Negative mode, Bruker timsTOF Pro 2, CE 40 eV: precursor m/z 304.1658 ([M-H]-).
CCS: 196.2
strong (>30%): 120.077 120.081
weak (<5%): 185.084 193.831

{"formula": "C16H23N3O3", "fragments": "120.081 C8H10N-", "rdbe": "7", "smiles": "CCc1cccc(NC(=O)CN2CCOC(C)C2C(N)=O)c1"}
